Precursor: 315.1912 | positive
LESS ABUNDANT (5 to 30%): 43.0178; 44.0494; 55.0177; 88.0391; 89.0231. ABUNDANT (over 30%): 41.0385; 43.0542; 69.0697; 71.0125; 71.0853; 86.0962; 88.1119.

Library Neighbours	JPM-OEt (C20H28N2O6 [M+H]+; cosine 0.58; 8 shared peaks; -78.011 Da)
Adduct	[M+H]+
Candidate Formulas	C13H28F2N2O2S (-0.1 ppm), C15H26N2O5 (-0.8 ppm), C18H31ClS (+1.3 ppm), C16H27FN2OS (+3.5 ppm), C16H30N2S2 (-3.6 ppm); 11 CHNOPSFCl formulas within 5 ppm
Formula	C15H26N2O5
Fragments	88.1119 C5H14N+, 86.0962 C5H12N+, 71.0853 C5H11+, 71.0125 C3H3O2+, 69.0697 C5H9+, 43.0542 C3H7+, 43.0178 C2H3O+, 41.0385 C3H5+
Rdbe	4
Name	e-64c
Smiles	CC(C)CCNC(=O)C(CC(C)C)NC(=O)C1OC1C(=O)O
Instrument	Orbitrap ID-X
Collision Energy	60% (normalized)
